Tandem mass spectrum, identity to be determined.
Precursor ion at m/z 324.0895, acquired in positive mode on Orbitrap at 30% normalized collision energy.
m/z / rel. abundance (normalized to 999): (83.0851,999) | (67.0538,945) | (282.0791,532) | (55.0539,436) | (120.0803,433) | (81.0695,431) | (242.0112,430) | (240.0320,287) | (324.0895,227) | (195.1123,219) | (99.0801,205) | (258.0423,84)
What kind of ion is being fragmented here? [M+H]+
Elemental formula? C15H17NO5S
Structure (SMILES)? CS(=O)(=O)c1cc(NC(=O)CC2C=CCC2)cc(C(=O)O)c1
